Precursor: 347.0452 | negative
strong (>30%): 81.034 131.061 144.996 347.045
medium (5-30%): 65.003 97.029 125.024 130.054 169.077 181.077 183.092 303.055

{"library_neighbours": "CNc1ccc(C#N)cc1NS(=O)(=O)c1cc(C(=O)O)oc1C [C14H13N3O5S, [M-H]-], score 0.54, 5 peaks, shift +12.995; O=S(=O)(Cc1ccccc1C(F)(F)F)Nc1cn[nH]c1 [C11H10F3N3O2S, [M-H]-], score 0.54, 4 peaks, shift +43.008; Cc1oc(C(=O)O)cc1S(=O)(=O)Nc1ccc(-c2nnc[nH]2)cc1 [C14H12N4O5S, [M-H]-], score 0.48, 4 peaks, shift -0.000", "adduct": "[M-H]-", "candidate_formulas": "C14H12N4O5S (-1.0 ppm), C16H13ClN2O5 (+3.4 ppm), C7H14F5N2O6P (+4.3 ppm); 61 CHNOPSFCl formulas within 5 ppm", "formula": "C14H12N4O5S", "rdbe": "11", "smiles": "Cc1oc(C(=O)O)cc1S(=O)(=O)Nc1ccccc1-n1ccnn1", "instrument": "Orbitrap ID-X", "collision_energy": "merged NCE 20/30/60"}
